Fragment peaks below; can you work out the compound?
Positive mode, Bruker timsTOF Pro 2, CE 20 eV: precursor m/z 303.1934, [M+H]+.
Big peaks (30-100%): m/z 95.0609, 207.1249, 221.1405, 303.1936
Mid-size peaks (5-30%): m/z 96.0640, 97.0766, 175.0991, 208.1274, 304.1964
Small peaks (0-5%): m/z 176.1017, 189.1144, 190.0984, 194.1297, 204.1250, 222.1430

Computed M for [M+H]+: 303.1934 - 1.0073 = 302.1861
At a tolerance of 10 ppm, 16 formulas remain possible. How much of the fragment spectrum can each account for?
C12H23FN6O2 -1.7 ppm, 45%
C15H22N6O +2.0 ppm, 90%
C13H27N4O2P -3.4 ppm, 47%
C15H30N2S2 +3.6 ppm, 87%
C14H26N2O5 +6.5 ppm, 85%
m/z 175.0991 fits C15H22N6O (as C9H11N4+) and rules out C15H30N2S2.
The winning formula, C15H22N6O, shows a +2.0 ppm deviation and RDBE 8.
Reading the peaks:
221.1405 C11H17N4O+, loss of C4H6N2
207.1249 C10H15N4O+, loss of C5H8N2
175.0991 C9H11N4+, loss of C6H12N2O
97.0766 C5H9N2+, loss of C10H14N4O
95.0609 C5H7N2+, loss of C10H16N4O
Fragments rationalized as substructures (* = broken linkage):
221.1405 *CN1CC(OC)CC1c1nc(C2CC2)n[nH]1
207.1249 *N1CC(OC)CC1c1nc(C2CC2)n[nH]1
175.0991 *C1CC(c2nc(C3CC3)n[nH]2)N(*)C1
97.0766 *Cc1cncn1C
Everything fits COC1CC(c2nc(C3CC3)n[nH]2)N(Cc2cncn2C)C1, a C15H22N6O molecule.
